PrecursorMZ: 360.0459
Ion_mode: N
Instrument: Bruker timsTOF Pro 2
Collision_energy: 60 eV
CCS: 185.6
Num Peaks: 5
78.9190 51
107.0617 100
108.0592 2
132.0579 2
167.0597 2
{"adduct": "[M-H]-", "neutral_mass": "361.0538", "formula": "C15H16BrN5O", "diagnostic_ions": "78.9190 = bromide", "smiles": "COC1CC(c2ncn[nH]2)N(Cc2ccc(C#N)cc2Br)C1"}
